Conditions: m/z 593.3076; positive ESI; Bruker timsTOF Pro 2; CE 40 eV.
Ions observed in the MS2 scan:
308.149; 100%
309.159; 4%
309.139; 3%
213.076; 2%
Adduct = [2M+Na]+
Formula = C15H19N5O
Fragments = 308.149 C15H19N5NaO+
Smiles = CN(C)c1ccc(-c2noc(C34CCC3CNC4)n2)nc1
Name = rac-6-{5-[(1R,5R)-3-azabicyclo[3.2.0]heptan-1-yl]-1,2,4-oxadiazol-3-yl}-N,N-dimethylpyridin-3-amine
